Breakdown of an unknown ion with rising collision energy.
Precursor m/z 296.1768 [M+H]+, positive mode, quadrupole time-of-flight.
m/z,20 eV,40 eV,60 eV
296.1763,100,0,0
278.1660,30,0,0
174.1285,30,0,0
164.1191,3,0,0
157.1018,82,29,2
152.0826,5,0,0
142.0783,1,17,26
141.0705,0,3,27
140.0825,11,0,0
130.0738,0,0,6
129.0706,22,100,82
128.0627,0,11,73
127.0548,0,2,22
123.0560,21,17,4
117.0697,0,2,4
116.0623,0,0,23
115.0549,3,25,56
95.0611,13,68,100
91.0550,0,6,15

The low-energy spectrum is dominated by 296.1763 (C18H22N3O+), the high-energy spectrum by 95.0611 (C5H7N2+).
Question: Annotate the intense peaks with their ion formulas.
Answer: 278.1660 C18H20N3+; 174.1285 C12H16N+; 157.1018 C12H13+; 142.0783 C11H10+; 141.0705 C11H9+; 140.0825 C6H10N3O+; 129.0706 C10H9+; 128.0627 C10H8+
Question: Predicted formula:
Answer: C18H21N3O
Question: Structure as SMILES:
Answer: Cc1cc(CC(=O)NCC2CC23CCc2ccccc23)n[nH]1
Question: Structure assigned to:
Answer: N-({2',3'-dihydrospiro[cyclopropane-1,1'-inden]-3-yl}methyl)-2-(5-methyl-1H-pyrazol-3-yl)acetamide
